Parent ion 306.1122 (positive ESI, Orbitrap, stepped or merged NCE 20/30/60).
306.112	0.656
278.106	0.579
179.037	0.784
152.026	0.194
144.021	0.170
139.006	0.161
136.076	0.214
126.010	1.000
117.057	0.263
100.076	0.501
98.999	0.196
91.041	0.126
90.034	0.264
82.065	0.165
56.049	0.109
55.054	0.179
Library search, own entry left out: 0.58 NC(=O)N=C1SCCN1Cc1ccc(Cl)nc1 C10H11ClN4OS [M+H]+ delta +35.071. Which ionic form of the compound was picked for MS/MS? [M+H]+. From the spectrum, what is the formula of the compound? C14H16ClN5O. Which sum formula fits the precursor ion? C14H17ClN5O+. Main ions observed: 126.010 C6H5ClN+; 100.076 C5H10NO+; 90.034 C6H4N+. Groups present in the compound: lactam; pyridine; aryl chloride. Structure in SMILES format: O=C1CCCCN1Cc1cn(Cc2cncc(Cl)c2)nn1.
